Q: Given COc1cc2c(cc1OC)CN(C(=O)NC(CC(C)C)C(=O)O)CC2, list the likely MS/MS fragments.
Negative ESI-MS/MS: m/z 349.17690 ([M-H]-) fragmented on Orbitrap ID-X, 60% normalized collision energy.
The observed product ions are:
Mass: 41.99788 66.03406 80.04966 82.06525 113.05966 156.06514
Abundance: 1.000 0.189 0.020 0.925 0.162 0.033
label: [CNO-] - - - - -
